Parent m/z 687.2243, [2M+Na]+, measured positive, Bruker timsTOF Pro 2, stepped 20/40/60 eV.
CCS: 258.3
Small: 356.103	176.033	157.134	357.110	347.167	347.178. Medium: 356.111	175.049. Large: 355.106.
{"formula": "C17H17FN2O4", "smiles": "o1nc(C(=O)NC(C)(CC(=O)O)c2cccc(F)c2)cc1C1CC1"}
